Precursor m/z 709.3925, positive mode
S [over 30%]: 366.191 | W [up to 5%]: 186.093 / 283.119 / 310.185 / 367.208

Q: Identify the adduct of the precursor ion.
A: [2M+Na]+
Q: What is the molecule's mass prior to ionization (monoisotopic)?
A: 343.2008
Q: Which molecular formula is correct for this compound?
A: C18H25N5O2
Q: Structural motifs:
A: amide, methoxy, secondary amine, benzene ring, piperidine
Q: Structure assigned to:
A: N-[2-(2-methoxyphenyl)ethyl]-N-methyl-1-(piperidin-4-yl)-1H-1,2,3-triazole-4-carboxamide
Q: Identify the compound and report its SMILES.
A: N(C)(CCc1ccccc1OC)C(=O)c1cn(C2CCNCC2)nn1
Q: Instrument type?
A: Bruker timsTOF Pro 2
Q: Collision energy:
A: 20/40/60 eV combined
Q: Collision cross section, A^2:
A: 275.9
